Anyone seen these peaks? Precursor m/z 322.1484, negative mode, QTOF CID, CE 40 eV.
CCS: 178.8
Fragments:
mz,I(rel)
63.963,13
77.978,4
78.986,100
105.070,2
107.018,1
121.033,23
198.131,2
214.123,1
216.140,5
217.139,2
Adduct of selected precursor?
[M-H]-
Monoisotopic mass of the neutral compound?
323.1555
Molecular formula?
C17H25NO3S
Annotated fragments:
216.140 C14H18NO-, 121.033 C4H9O2S-, 78.986 CH3O2S-, 77.978 CH2O2S-, 63.963 O2S-
Identify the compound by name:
N-[1-(3-methylphenyl)cyclopentyl]-2-(propane-2-sulfonyl)acetamide
What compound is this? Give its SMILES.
Cc1cccc(C2(NC(=O)CS(=O)(=O)C(C)C)CCCC2)c1
